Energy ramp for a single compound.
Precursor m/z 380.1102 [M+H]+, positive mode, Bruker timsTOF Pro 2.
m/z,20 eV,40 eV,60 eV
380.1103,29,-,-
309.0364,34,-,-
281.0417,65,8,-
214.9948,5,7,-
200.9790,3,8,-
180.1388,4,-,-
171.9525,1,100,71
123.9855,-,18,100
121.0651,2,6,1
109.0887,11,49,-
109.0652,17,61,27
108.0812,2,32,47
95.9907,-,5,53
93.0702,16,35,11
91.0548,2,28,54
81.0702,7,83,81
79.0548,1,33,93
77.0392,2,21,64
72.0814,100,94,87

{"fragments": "309.0364 C13H13N2O3S2+; 281.0417 C12H13N2O2S2+; 171.9525 C5H2NO2S2+; 109.0887 C7H11N+; 109.0652 C7H9O+; 108.0812 C7H10N+; 95.9907 C4H2NS+; 93.0702 C7H9+", "formula": "C17H21N3O3S2", "smiles": "CN(C(=O)C1CC12CCN(S(=O)(=O)c1ccc(C#N)s1)CC2)C1CC1", "name": "6-[(5-cyanothiophen-2-yl)sulfonyl]-N-cyclopropyl-N-methyl-6-azaspiro[2.5]octane-1-carboxamide"}
